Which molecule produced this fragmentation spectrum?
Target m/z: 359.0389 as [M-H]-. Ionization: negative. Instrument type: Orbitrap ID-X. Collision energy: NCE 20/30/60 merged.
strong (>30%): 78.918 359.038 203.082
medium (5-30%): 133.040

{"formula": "C17H17BrN2O2", "smiles": "CCCC(=O)Nc1cccc(NC(=O)c2ccccc2Br)c1"}
